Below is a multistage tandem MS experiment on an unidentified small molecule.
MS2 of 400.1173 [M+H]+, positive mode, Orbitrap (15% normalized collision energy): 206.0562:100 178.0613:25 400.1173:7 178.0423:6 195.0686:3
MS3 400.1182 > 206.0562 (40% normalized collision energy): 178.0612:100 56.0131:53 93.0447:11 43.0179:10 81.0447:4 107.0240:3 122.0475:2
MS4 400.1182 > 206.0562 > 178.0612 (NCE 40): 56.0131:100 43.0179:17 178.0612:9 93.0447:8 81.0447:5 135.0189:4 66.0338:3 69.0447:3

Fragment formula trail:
C19H19ClN5O3+ -(C10H11ClN2)-> C9H8N3O3+ -(CO)-> C8H8N3O2+
formula: C19H18ClN5O3
smiles: Cc1nn(CC(=O)NCCc2c[nH]c3ccc(Cl)cc23)c(=O)c2noc(C)c12
name: N-[2-(5-CHLORO-1H-INDOL-3-YL)ETHYL]-2-{3,4-DIMETHYL-7-OXO-6H,7H-[1,2]OXAZOLO[3,4-D]PYRIDAZIN-6-YL}ACETAMIDE
